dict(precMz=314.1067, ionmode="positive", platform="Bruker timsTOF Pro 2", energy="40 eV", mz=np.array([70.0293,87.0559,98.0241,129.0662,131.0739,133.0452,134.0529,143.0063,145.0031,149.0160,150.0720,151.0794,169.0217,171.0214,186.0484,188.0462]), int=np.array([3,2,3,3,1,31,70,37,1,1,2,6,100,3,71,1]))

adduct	[M+H]+
formula	C14H17ClFN3O2
smiles	C(CC(=O)NC1CC1c1ccc(Cl)c(F)c1)NC(=O)NC
name	N-[(1R,2S)-2-(4-chloro-3-fluorophenyl)cyclopropyl]-3-[(methylcarbamoyl)amino]propanamide
